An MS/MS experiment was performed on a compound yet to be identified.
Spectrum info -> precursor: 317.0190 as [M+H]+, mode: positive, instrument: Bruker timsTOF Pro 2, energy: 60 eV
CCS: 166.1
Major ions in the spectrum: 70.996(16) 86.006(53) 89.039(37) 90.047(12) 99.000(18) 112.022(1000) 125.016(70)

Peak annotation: 125.016 C7H6Cl+; 112.022 C5H6NS+; 86.006 C3H4NS+
Determine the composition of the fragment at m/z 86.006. C3H4NS+
Which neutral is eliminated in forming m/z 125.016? C5H8N2O2S2
Substructure-indicative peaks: 125.016 = chlorobenzyl
Assigned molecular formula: C12H13ClN2O2S2
Rings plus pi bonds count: 7
What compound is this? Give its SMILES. Cc1ccc(Cl)c(S(=O)(=O)NC(C)c2nccs2)c1
